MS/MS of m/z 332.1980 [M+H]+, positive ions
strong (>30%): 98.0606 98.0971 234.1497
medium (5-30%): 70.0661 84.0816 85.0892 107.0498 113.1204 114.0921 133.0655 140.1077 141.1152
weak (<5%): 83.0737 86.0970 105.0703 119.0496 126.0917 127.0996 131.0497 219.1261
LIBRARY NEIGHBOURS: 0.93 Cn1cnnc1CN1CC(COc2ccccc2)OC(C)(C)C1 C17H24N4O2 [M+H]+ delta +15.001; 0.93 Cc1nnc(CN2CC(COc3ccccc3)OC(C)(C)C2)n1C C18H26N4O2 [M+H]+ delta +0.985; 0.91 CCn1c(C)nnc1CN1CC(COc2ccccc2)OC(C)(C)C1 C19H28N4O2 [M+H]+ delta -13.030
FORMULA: C18H25N3O3
PRECURSOR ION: C18H26N3O3+
FRAGMENTS: 234.1497 C14H20NO2+; 98.0971 C6H12N+; 98.0606 C5H8NO+
GROUPS: tertiary amine, benzene ring, morpholine
SMILES: CCc1nnc(CN2CC(COc3ccccc3)OC(C)(C)C2)o1
INSTRUMENT: Bruker timsTOF Pro 2
COLLISION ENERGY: 40 eV
CCS: 181.9
